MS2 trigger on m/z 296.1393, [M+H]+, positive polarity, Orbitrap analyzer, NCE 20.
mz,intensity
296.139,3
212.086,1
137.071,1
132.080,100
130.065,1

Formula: C17H17N3O2
Fragments: 132.080 C9H10N+
Smiles: NC(=O)c1ccc(NC(=O)C2Cc3ccccc3CN2)cc1
